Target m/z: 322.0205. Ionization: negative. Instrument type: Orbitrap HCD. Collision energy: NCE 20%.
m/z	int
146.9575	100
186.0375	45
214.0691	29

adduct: [M-H]-
candidate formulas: C8H14N5O3PS2 (+0.6 ppm), C10H9F3N3O4P (-1.5 ppm), C14H13NO4S2 (-2.5 ppm), C19H11Cl2N (+2.9 ppm); 40 CHNOPSFCl formulas within 5 ppm
formula: C14H13NO4S2
fragments: 146.9575 C4H3O2S2-
groups: carboxylic acid; aniline nitrogen; sulfonamide; benzene ring; thiophene
smiles: O=C(O)c1sccc1S(=O)(=O)N1CCCc2ccccc21
